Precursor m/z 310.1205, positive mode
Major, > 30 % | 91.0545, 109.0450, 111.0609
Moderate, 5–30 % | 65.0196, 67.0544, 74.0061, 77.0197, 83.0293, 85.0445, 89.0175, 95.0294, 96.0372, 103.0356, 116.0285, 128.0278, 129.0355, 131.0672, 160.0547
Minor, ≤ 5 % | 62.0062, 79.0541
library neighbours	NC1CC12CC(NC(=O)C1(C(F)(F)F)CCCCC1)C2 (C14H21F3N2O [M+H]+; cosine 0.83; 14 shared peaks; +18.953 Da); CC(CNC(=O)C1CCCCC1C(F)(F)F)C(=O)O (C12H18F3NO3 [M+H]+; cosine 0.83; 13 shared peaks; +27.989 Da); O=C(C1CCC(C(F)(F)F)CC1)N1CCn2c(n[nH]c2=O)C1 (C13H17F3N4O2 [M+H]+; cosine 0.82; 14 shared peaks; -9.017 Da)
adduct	[M+H]+
neutral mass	309.1123
formula	C12H18F3N3OS
precursor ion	C12H19F3N3OS+
fragments	111.0609 C7H8F+; 109.0450 C7H6F+; 91.0545 C7H7+
groups	methoxy, trifluoromethyl
smiles	COCc1nnc(N(C)C2CCC(C(F)(F)F)CC2)s1
instrument	Bruker timsTOF Pro 2
collision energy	60 eV
ccs	167.5
